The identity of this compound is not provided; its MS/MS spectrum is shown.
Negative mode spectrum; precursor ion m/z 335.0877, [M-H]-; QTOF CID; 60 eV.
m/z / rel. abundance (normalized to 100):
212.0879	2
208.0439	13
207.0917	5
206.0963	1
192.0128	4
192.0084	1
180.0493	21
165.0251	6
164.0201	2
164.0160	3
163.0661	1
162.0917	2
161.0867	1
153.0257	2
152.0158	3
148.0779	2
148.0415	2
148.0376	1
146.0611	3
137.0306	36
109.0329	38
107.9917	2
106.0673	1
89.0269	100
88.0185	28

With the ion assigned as [M-H]-, the free molecule has mass 335.0877 + 1.0073 = 336.0950.
Accurate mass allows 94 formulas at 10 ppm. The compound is C16H17FN2O3S (+1.7 ppm, 9 rings plus double bonds).
Candidate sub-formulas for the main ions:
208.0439 C10H10NO2S-, loss of C6H6FNO
192.0128 C9H6NO2S-, loss of C7H10FNO
180.0493 C9H10NOS-, loss of C7H6FNO2
165.0251 C8H7NOS-, loss of C8H9FNO2
146.0611 C9H8NO-, loss of C7H8FNO2S
137.0306 C7H7NS-, loss of C9H9FNO3
89.0269 C6H3N-, loss of C10H13FNO3S
88.0185 C6H2N-, loss of C10H14FNO3S
The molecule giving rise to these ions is c1cccc(F)c1NS(=O)(=O)c1c(C)cc(NC(C)=O)cc1C (C16H17FN2O3S).
